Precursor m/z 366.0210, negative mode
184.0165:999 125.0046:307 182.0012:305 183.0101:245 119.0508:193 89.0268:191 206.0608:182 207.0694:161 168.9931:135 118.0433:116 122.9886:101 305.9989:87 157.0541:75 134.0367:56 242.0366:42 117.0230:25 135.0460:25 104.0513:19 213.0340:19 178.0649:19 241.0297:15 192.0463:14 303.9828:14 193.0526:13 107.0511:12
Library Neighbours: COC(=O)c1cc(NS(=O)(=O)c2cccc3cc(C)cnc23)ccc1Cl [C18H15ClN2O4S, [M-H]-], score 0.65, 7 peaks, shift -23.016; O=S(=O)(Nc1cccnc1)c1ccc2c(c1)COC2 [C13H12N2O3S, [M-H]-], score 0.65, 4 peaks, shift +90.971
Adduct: [M-H]-
Neutral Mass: 367.0281
Formula: C16H14ClNO5S
Fragments: 184.0165 C8H7ClNO2-; 182.0012 C8H5ClNO2-; 119.0508 C8H7O-
Smiles: c1(NS(=O)(=O)c2ccc3c(c2)CCO3)ccc(Cl)c(C(=O)OC)c1
Instrument: Bruker timsTOF Pro 2
Collision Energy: 60 eV
Ccs: 184.1
